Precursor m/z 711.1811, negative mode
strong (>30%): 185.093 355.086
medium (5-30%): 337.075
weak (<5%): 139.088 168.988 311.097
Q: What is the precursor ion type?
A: [2M-H]-
Q: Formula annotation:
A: C16H18ClFN2O4
Q: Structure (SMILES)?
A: CNC(=O)C1CCC(C(=O)O)N(C(=O)Cc2ccc(Cl)c(F)c2)C1
Q: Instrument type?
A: Bruker timsTOF Pro 2
Q: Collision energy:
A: 20/40/60 eV combined
Q: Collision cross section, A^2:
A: 259.1
